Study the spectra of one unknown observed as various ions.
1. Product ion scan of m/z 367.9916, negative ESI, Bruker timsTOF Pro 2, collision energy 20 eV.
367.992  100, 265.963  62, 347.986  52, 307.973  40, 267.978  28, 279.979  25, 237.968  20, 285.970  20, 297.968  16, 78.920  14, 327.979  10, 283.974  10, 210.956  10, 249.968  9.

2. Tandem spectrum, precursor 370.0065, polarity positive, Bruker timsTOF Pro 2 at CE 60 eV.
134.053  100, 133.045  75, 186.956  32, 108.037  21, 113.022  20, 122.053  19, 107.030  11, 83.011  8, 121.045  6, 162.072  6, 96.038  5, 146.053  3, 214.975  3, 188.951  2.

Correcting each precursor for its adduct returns 368.9989 from 367.9916 as [M-H]-, 368.9992 from 370.0065 as [M+H]+.
Question: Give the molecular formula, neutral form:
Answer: C13H12BrF4NO2
Question: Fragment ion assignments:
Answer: from the [M-H]- precursor, 347.986 C13H10BrF3NO2-, 307.973 C13H8BrFNO2-, 267.978 C11H8BrFNO-, 237.968 C10H6BrFN-, 78.920 Br-
Question: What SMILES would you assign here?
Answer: O=C(COCC(F)(F)F)NC1CC1c1ccc(Br)c(F)c1
